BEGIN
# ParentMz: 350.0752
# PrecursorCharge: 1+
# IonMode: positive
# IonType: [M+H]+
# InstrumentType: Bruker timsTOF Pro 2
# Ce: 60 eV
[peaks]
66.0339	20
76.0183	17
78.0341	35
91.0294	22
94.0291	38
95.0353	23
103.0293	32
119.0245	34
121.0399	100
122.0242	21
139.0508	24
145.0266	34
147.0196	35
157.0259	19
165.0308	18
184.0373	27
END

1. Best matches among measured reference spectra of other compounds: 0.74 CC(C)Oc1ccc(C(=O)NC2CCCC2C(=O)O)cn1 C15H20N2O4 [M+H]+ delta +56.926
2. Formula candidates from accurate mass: C8H12ClF4N7O2 (+0.6 ppm), C16H10F3N3O3 (+1.4 ppm), C19H12FN3OS (-1.7 ppm); 108 CHNOPSFCl formulas within 10 ppm
3. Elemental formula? C16H10F3N3O3
4. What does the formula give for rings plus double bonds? 12
5. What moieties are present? amide; benzene ring; pyridine; trifluoromethyl
6. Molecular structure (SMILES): O=C(Nc1cc(-c2ccc(C(F)(F)F)cc2)no1)c1cc[nH]c(=O)c1
